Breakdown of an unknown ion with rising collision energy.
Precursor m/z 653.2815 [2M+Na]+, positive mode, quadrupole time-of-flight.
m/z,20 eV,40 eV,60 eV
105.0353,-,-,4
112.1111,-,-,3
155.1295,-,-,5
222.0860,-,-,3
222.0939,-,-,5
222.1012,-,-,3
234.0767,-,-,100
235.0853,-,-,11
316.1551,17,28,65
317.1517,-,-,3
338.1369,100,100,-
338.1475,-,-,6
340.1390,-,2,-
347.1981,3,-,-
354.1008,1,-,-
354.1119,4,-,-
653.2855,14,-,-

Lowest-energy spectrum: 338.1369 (C18H21NNaO4+) on top. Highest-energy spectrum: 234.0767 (C12H12NO4+) on top.
{"fragments": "338.1369 C18H21NNaO4+; 234.0767 C12H12NO4+", "formula": "C18H21NO4", "smiles": "CN(C(=O)COc1ccc2ccc(=O)oc2c1)C1CCCCC1"}
